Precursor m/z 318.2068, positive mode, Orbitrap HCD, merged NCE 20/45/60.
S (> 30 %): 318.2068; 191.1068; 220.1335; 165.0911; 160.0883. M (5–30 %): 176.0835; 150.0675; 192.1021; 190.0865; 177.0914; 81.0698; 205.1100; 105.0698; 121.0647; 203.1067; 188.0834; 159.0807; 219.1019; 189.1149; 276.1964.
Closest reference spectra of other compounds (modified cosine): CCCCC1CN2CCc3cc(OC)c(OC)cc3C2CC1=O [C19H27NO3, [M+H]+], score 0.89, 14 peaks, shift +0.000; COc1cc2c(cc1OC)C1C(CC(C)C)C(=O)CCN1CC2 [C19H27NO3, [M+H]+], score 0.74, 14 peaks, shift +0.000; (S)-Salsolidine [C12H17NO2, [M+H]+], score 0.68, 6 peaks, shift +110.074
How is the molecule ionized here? [M+H]+
Mass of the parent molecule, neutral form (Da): 317.1991
Molecular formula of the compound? C19H27NO3
Note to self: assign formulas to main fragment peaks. 220.1335 C13H18NO2+, 191.1068 C12H15O2+, 176.0835 C11H12O2+, 165.0911 C10H13O2+, 160.0883 C11H12O+
What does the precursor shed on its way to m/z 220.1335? C6H10O
Can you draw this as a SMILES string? COc1cc2c(cc1OC)C1CC(=O)C(CC(C)C)CN1CC2
